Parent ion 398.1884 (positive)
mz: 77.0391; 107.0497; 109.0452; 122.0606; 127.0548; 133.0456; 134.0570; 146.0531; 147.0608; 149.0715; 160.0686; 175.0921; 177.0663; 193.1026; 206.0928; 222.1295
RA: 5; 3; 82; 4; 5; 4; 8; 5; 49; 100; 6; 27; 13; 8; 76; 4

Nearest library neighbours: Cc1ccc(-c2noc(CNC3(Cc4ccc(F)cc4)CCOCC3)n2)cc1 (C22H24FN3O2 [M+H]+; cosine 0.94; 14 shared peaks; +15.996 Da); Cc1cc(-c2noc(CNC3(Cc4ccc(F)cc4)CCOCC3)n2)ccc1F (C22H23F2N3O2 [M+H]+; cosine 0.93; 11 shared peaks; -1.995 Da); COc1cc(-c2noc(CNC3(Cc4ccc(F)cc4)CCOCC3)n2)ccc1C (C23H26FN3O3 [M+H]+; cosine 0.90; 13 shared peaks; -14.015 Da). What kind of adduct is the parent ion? [M+H]+. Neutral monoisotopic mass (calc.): 397.1802. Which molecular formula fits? C22H24FN3O3. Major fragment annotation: 206.0928 C10H12N3O2+, 147.0608 C10H8F+, 109.0452 C7H6F+. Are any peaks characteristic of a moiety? 109.0452 = fluorobenzyl; 77.0391 = phenyl. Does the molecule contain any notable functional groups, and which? methoxy; secondary amine; benzene ring; aryl fluoride. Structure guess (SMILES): COc1ccc(-c2noc(CNC3(Cc4ccc(F)cc4)CCOCC3)n2)cc1. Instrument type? Bruker timsTOF Pro 2. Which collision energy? stepped 20/40/60 eV. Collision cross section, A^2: 197.7.
